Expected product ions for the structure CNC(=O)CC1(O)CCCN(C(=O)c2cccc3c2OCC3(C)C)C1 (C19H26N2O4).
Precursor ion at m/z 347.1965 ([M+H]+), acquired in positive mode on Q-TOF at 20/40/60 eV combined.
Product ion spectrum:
         m/z    Intensity   assignment
======================================
     77.0386            2        C6H5+
     91.0545            4        C7H7+
     96.0809            6      C6H10N+
    105.0338            7       C7H5O+
    133.0289           43      C8H5O2+
    147.0446            3      C9H7O2+
    155.1186           18    C8H15N2O+
    175.0761          100    C11H11O2+
    329.1865           12  C19H25N2O3+
    347.1972           27  C19H27N2O4+
CCS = 183.9
